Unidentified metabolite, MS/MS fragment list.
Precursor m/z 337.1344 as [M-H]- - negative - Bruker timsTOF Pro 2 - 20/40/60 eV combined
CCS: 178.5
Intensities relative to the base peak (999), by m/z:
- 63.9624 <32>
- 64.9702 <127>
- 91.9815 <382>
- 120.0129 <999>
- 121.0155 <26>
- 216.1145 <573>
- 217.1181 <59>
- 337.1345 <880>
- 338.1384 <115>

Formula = C15H22N4O3S
Groups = amide; sulfonamide; piperidine; pyrazole
Smiles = O=C(c1n[nH]c2c1CCC2)N1CCCC(N2CCCS2(=O)=O)C1
Name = 2-(1-{1H,4H,5H,6H-cyclopenta[c]pyrazole-3-carbonyl}piperidin-3-yl)-1lambda6,2-thiazolidine-1,1-dione
